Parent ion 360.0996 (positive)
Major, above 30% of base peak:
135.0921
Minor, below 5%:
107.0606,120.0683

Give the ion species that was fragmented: [M+H]+. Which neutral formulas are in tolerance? C17H14FN3O5 (+1.6 ppm), C15H16F3N3O2S (+2.2 ppm), C10H19FN3O8P (+8.2 ppm); 110 CHNOPSFCl formulas within 10 ppm. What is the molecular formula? C15H16F3N3O2S. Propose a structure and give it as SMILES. c1(F)ccc(S(=O)(=O)N(C)Cc2cn3c(n2)CCCC3)c(F)c1F. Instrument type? Bruker timsTOF Pro 2. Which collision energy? 40 eV. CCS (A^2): 177.7.
